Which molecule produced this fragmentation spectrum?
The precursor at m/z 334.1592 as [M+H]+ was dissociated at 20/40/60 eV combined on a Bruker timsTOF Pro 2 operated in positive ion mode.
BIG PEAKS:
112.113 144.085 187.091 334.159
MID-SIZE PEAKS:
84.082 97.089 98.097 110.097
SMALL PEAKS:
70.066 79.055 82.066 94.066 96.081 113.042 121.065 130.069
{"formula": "C17H23N3O2S", "smiles": "o1c(Cc2ccc(OC)cc2)nnc1SCC1CCCN(C)C1"}
